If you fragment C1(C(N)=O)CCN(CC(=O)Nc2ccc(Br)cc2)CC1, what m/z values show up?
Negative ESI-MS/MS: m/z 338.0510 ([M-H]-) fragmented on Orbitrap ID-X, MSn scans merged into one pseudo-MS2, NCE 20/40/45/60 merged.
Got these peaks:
tall: [78.9187 / 169.9610 / 338.0496]
medium: [139.0874]
short: [41.9982 / 167.0821]
